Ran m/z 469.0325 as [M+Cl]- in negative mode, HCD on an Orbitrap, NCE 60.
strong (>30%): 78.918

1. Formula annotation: C23H19BrN2O2
2. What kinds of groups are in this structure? amide; lactam; benzene ring; aryl bromide
3. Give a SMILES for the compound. c1ccc2c(N3CC(C(=O)Nc4ccccc4Br)CC3=O)ccc3c2c1CC3
